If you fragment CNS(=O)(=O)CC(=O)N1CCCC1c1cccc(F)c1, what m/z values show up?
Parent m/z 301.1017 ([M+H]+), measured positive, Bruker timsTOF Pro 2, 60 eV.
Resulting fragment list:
[149.0765]=7.2 C10H10F+
[147.0601]=6.8 C10H8F+
[146.0527]=9.0 C10H7F+
[134.0524]=16.1 C9H7F+
[133.0450]=11.1 C9H6F+
[128.0618]=6.6 C10H8+
[127.0543]=6.1 C10H7+
[115.0548]=6.1 C9H7+
[109.0449]=100.0 C7H6F+
[83.0291]=8.5
[70.0650]=8.5 C4H8N+
Ion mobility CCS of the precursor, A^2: 162.5
